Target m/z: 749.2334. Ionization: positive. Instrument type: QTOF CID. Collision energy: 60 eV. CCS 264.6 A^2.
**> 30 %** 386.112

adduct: [2M+Na]+
formula: C20H17N3O4
precursor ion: C40H34N6NaO8+
rdbe: 14
